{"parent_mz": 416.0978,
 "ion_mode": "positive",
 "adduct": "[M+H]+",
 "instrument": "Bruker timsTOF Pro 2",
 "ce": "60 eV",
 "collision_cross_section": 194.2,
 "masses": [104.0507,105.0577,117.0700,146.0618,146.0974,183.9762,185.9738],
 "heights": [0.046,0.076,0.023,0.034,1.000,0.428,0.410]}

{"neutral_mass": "415.0895", "fragments": "183.9762 C7H7BrN+, 146.0974 C10H12N+, 105.0577 C7H7N+", "formula": "C20H22BrN3O2", "rdbe": "11", "smiles": "C(C(=O)Nc1ccc2c(c1)CCC2)N(C)CC(=O)Nc1ccccc1Br"}
